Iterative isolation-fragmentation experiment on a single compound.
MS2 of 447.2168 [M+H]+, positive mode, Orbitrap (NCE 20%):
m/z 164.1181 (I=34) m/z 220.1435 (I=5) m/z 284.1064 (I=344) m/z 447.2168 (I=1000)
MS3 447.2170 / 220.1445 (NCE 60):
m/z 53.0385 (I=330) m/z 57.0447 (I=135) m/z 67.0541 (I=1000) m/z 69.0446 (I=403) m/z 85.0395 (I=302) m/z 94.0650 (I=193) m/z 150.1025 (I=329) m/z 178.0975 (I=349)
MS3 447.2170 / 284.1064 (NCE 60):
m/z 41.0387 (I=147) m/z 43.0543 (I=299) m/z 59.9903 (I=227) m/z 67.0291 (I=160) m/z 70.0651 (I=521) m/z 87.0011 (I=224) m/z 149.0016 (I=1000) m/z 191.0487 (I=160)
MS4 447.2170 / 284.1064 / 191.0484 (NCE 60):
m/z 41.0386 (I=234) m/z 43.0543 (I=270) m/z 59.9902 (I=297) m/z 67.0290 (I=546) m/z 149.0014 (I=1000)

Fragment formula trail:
C21H31N6O3S+, minus C9H13N3O2S gives C12H18N3O+
C21H31N6O3S+, minus C9H13N3 gives C12H18N3O3S+, minus C6H7N gives C6H11N2O3S+
1. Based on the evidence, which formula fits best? C21H30N6O3S
2. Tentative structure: CC(C)n1cnc(S(=O)(=O)N2CCCC(C(=O)N3CCN(c4ccccn4)CC3)C2)c1
3. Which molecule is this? 1-(1-{[1-(PROPAN-2-YL)-1H-IMIDAZOL-4-YL]SULFONYL}PIPERIDINE-3-CARBONYL)-4-(PYRIDIN-2-YL)PIPERAZINE
